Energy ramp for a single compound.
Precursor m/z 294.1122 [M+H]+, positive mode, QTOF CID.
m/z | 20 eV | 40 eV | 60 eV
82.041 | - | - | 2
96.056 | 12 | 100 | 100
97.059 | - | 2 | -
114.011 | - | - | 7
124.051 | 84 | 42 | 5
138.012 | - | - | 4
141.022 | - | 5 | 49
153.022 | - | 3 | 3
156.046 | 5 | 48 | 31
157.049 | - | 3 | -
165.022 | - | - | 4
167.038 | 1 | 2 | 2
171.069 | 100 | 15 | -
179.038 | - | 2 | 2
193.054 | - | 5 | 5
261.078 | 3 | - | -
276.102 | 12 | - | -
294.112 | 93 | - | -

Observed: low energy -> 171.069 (C8H12ClN2+) base peak; high energy -> 96.056 (C4H6N3+) base peak.
1. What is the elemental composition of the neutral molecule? C13H16ClN5O
2. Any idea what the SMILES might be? CN(C)c1ccc(Cl)cc1NC(=O)CCc1nnc[nH]1
